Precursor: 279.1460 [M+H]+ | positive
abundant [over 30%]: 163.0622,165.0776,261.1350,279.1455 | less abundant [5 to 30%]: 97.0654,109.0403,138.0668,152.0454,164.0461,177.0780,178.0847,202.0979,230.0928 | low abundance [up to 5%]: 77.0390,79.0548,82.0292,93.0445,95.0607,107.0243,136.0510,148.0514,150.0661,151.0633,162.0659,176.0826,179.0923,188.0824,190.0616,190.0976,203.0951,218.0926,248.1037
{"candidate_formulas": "C10H19FN4O4 (-1.1 ppm), C11H23N2O4P (-2.9 ppm), C13H18N4O3 (+3.0 ppm), C12H23ClN2O3 (-3.6 ppm), C13H18F4N2 (-6.8 ppm); 13 CHNOPSFCl formulas within 10 ppm", "formula": "C13H18N4O3", "precursor_ion": "C13H19N4O3+", "fragments": "261.1350 C13H17N4O2+; 202.0979 C11H12N3O+; 177.0780 C8H9N4O+; 165.0776 C7H9N4O+; 163.0622 C7H7N4O+", "smiles": "O1CCC(O)(CN(C)c2ncnc3onc(C)c23)CC1", "instrument": "Bruker timsTOF Pro 2", "collision_energy": "20/40/60 eV combined", "ccs": "162.8"}
